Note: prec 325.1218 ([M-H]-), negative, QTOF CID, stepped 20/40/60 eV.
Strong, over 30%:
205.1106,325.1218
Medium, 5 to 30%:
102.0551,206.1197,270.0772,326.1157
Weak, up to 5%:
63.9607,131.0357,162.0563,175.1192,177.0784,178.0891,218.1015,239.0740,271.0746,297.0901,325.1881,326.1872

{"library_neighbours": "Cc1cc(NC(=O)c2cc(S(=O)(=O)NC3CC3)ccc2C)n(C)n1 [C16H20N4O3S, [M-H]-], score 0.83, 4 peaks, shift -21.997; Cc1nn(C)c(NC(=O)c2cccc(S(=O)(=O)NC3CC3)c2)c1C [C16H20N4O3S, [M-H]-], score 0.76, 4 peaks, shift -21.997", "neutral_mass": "326.1300", "formula": "C15H22N2O4S", "smiles": "C1CC1NS(=O)(=O)c1c(C)ccc(NC(=O)COCC)c1C"}
